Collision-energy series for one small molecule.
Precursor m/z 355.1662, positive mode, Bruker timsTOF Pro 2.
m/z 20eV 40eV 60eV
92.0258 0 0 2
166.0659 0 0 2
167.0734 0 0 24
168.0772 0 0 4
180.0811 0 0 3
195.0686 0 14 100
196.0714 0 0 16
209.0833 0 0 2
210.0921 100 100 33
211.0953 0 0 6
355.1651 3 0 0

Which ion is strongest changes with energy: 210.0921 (C14H12NO+) at the low end, 195.0686 (C13H9NO+) at the high end.
Adduct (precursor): [M+H]+. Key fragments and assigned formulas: 210.0921 C14H12NO+; 195.0686 C13H9NO+; 167.0734 C12H9N+. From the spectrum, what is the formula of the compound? C20H22N2O4. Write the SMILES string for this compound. CN(c1ccccc1)c1ccccc1C(=O)N1CCOC(CC(=O)O)C1.
